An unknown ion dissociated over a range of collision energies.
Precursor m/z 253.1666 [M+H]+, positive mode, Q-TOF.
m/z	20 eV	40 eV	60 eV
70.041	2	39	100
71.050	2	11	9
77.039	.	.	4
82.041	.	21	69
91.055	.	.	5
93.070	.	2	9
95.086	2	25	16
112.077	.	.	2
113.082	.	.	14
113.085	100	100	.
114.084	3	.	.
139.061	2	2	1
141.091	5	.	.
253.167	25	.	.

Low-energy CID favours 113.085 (C6H11NO+), whereas high-energy CID favours 70.041 (C2H4N3+).
Fragments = 113.085 C6H11NO+; 113.082 C4H9N4+; 95.086 C7H11+; 82.041 C3H4N3+; 71.050 C4H7O+; 70.041 C2H4N3+
Formula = C12H20N4O2
Smiles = CCC1OCCCC1C(=O)N(C)Cc1nnc[nH]1
